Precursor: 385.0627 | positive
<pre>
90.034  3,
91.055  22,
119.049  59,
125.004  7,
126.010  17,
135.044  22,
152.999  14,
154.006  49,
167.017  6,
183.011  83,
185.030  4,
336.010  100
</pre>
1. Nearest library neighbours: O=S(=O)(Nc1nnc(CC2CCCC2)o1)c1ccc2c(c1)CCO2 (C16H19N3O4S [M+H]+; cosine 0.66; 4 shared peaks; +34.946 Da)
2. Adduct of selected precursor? [M+NH4]+
3. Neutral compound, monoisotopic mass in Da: 367.0281
4. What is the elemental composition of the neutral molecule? C16H14ClNO5S
5. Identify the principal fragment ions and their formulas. 336.010 C15H11ClNO4S+, 183.011 C8H7O3S+, 154.006 C7H5ClNO+, 152.999 C7H5O2S+, 135.044 C8H7O2+, 126.010 C6H5ClN+, 119.049 C8H7O+, 91.055 C7H7+
6. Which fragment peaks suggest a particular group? 91.055 = benzyl/tropylium
7. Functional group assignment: ester; methoxy; aniline nitrogen; sulfonamide; benzene ring; aryl chloride
8. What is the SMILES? COC(=O)c1cc(NS(=O)(=O)c2ccc3c(c2)CCO3)ccc1Cl
9. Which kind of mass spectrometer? Bruker timsTOF Pro 2
10. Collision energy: stepped 20/40/60 eV
11. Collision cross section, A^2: 189.9
